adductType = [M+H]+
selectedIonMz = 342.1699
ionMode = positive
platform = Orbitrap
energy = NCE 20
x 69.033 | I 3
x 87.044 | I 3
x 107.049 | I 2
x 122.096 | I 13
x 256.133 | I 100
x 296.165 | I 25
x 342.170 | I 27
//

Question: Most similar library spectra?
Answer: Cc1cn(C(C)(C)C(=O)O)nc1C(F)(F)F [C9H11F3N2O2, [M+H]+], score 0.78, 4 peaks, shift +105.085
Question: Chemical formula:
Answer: C20H23NO4
Question: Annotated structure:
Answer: Cc1cc(C)cc(NC(=O)Cc2ccc(OC(C)(C)C(=O)O)cc2)c1
Question: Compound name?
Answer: Efaproxiral
